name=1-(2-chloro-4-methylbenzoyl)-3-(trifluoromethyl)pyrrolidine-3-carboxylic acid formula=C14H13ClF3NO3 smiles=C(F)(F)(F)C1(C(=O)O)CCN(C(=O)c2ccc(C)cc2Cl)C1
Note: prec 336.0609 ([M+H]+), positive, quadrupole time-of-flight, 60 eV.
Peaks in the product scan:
89.039	25
99.000	15
125.016	100
153.012	56
